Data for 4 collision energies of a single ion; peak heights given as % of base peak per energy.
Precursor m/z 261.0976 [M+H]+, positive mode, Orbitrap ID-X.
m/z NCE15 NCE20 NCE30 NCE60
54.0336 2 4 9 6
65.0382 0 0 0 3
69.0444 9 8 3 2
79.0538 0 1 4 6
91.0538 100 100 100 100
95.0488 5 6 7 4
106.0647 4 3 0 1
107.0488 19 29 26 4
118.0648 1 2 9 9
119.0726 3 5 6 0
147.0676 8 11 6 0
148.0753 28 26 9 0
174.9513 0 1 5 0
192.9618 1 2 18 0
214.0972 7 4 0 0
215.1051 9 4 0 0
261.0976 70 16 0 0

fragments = 148.0753 C9H10NO+; 91.0538 C7H7+
formula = C12H12N4O3
class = Allyl-type 1,3-dipolar organic compounds / Organic nitro compounds
smiles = O=C(Cn1ccnc1[N+](=O)[O-])NCc1ccccc1
name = Benznidazole
